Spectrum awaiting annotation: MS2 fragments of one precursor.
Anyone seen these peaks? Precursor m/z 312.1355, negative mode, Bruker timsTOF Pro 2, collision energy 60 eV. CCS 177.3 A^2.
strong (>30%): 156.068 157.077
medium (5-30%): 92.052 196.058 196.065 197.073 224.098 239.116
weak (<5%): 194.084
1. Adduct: [M-H]-
2. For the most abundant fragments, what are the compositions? 224.098 C14H12N2O-; 197.073 C12H9N2O-; 196.065 C12H8N2O-; 157.077 C10H9N2-; 156.068 C7H10NO3-
3. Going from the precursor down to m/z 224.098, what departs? C3H6NO2
4. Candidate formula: C17H19N3O3
5. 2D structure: Cc1cc(C(=O)N2CCCC2(C)C(=O)O)ccc1-n1cccn1
